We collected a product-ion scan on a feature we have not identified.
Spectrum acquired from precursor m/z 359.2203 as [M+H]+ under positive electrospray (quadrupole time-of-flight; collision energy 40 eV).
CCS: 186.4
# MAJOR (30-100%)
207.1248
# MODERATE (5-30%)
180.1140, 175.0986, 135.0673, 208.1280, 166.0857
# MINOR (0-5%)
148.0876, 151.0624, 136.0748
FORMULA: C18H26N6O2
SMILES: COc1cc(C(C)NCC2CC(OC)CN2c2cc(N)ncn2)ccn1
NAME: 6-[(2R,4R)-4-methoxy-2-({[1-(2-methoxypyridin-4-yl)ethyl]amino}methyl)pyrrolidin-1-yl]pyrimidin-4-amine
